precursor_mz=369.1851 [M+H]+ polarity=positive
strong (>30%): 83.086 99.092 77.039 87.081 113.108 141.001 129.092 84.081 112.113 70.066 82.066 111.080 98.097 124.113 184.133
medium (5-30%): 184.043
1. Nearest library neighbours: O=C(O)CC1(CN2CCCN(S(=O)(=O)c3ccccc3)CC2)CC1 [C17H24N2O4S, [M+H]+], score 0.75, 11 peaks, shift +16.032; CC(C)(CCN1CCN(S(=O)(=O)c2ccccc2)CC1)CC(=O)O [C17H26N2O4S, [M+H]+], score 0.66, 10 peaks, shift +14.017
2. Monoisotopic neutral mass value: 368.1770
3. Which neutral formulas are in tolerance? C18H28N2O4S (+2.3 ppm), C16H30F2N2OS2 (+2.9 ppm), C16H25FN6OS (-4.4 ppm), C13H26F2N6O2S (-7.5 ppm), C14H21F5N6 (+8.3 ppm); 65 CHNOPSFCl formulas within 10 ppm
4. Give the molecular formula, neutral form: C18H28N2O4S
5. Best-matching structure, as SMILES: CC(C)(CCN1CCCN(S(=O)(=O)c2ccccc2)CC1)CC(=O)O
6. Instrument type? Bruker timsTOF Pro 2
7. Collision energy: 60 eV
8. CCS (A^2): 182.8
